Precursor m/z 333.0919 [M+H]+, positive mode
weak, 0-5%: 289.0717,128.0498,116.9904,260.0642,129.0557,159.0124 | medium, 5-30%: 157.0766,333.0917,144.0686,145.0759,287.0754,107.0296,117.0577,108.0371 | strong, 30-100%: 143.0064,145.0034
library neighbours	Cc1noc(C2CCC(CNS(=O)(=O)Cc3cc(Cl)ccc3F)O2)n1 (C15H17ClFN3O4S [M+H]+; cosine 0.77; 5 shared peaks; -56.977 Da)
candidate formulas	C16H14ClFN4O (+1.8 ppm), C9H17FN2O10 (-6.3 ppm), C21H16O2S (-7.5 ppm), C8H15F3N6O3S (-9.7 ppm); 87 CHNOPSFCl formulas within 10 ppm
formula	C16H14ClFN4O
fragments	143.0064 C7H5ClF+, 108.0371 C7H5F+, 107.0296 C7H4F+
smiles	OCc1cn(-c2ccc(NCc3ccc(F)c(Cl)c3)cc2)nn1
instrument	Bruker timsTOF Pro 2
collision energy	20/40/60 eV combined
ccs	186.2
